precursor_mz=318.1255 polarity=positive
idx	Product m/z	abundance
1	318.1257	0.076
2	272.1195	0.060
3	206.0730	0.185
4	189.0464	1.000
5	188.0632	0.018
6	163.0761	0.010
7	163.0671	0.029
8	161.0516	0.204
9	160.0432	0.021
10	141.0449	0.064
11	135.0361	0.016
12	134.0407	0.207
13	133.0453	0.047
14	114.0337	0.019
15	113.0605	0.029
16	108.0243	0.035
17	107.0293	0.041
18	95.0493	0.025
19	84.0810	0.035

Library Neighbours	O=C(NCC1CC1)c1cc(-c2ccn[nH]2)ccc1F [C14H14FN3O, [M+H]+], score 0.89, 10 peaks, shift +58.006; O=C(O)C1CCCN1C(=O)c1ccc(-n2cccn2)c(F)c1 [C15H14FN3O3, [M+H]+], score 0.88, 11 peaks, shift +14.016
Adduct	[M+H]+
Formula	C16H16FN3O3
Fragments	206.0730 C10H9FN3O+, 189.0464 C10H6FN2O+, 161.0516 C9H6FN2+
Smiles	CC(NC(=O)c1ccc(-n2cccn2)c(F)c1)(C(=O)O)C1CC1
Instrument	Bruker timsTOF Pro 2
Collision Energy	20/40/60 eV combined
Ccs	245.8
